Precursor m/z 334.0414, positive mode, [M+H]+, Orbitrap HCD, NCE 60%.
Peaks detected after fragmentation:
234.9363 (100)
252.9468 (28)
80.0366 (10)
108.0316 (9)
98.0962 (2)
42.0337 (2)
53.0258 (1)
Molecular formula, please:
C11H16IN3O
Translate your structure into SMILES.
Cn1cc(I)c(C(=O)N2CCCCCC2)n1
